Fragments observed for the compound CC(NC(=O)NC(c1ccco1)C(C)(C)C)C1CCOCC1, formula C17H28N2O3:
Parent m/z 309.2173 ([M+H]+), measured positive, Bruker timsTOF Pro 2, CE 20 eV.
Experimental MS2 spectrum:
> 30 %: 130.123 / 137.097
5–30 %: 86.097 / 113.097 / 309.219
≤ 5 %: 95.050 / 95.087 / 154.123
CCS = 171.5
